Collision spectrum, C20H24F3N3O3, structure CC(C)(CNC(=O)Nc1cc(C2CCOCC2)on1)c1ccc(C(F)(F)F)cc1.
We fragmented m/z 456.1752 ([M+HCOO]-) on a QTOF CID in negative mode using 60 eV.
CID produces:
152.0707   100 (C8H10NO2-); 166.9803   5
167.0692   16; 167.0814   16
209.0822   19; 222.0846   4
241.0096   4; 264.1284   4
